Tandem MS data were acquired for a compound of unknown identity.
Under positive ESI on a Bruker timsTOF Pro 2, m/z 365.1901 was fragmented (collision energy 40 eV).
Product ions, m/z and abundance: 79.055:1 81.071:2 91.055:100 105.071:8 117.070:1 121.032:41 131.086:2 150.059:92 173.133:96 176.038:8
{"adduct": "[M+H]+", "formula": "C19H28N2O3S", "name": "N-[(4-cyclohexylphenyl)methyl]-1,1-dioxo-1lambda6,4-thiazepane-4-carboxamide", "smiles": "C1CS(=O)(=O)CCCN1C(=O)NCc1ccc(C2CCCCC2)cc1"}
